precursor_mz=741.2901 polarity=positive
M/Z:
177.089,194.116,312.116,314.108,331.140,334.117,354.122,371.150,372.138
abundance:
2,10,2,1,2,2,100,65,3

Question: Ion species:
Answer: [2M+H]+
Question: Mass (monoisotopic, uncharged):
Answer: 370.1417
Question: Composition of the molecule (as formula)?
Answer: C17H18F4N4O
Question: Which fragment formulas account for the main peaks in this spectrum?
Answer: 354.122 C17H16F4N3O+
Question: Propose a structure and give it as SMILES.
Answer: Cn1cc(C2NC(=O)CCC2NCc2cc(C(F)(F)F)ccc2F)cn1
Question: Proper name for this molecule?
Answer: (5R,6S)-5-({[2-fluoro-5-(trifluoromethyl)phenyl]methyl}amino)-6-(1-methyl-1H-pyrazol-4-yl)piperidin-2-one
Question: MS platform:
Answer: Bruker timsTOF Pro 2
Question: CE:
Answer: 40 eV
Question: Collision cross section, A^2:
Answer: 261.4
